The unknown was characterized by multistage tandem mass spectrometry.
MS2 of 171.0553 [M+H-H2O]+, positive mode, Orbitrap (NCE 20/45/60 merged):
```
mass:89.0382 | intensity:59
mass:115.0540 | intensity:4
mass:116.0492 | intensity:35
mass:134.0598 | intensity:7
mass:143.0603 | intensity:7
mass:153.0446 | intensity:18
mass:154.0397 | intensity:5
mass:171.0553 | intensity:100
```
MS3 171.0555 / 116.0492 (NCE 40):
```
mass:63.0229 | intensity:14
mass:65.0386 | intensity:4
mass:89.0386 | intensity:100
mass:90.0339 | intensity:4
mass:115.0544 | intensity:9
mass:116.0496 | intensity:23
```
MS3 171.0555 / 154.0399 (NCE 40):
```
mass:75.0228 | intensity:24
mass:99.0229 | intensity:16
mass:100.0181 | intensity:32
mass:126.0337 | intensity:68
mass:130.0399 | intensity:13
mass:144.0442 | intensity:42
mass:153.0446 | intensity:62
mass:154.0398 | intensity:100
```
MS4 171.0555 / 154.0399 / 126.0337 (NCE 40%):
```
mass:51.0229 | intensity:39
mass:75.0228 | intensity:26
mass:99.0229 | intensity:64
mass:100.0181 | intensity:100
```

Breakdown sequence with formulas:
C10H7N2O+, minus C2HNO gives C8H6N+
Formula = C10H8N2O2
Smiles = O=C(O)c1ccccc1-c1cn[nH]c1
Name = 2-(1H-pyrazol-4-yl)benzoic acid
